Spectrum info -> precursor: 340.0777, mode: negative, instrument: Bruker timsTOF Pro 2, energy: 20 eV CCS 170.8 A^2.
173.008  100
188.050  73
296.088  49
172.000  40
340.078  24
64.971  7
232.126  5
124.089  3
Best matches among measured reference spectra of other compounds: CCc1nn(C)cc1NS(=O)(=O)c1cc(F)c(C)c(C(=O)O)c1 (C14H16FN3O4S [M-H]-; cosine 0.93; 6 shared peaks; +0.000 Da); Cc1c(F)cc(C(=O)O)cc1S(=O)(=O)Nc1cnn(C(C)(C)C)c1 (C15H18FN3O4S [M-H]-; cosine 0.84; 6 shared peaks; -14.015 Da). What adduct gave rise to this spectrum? [M-H]-. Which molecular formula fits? C14H16FN3O4S. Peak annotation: 296.088 C13H15FN3O2S-, 188.050 C6H10N3O2S-, 173.008 C7H6FO2S-, 64.971 HO2S-. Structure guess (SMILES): CCN(c1cnn(C)c1)S(=O)(=O)c1cc(F)c(C)c(C(=O)O)c1.
